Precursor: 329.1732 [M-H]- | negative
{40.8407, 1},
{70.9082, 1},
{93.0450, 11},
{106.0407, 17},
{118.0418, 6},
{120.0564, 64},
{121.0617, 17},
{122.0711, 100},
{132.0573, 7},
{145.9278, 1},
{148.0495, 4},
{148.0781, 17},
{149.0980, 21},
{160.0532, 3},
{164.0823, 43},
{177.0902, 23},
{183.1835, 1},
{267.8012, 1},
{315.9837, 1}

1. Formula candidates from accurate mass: C16H22N6O2 (+0.2 ppm), C8H24ClFN10O (-0.7 ppm), C14H27N4O3P (-4.8 ppm), C15H27ClN4O2 (-5.4 ppm); 34 CHNOPSFCl formulas within 10 ppm
2. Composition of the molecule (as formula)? C16H22N6O2
3. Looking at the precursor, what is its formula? C16H21N6O2-
4. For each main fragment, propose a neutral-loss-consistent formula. 164.0823 C8H10N3O-, 122.0711 C6H8N3-, 120.0564 C6H6N3-
5. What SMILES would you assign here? COC1CC(c2nc(C)n[nH]2)N(C(=O)c2cnn(C3CCC3)c2)C1
6. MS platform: Bruker timsTOF Pro 2
7. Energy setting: 40 eV
8. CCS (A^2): 190.0
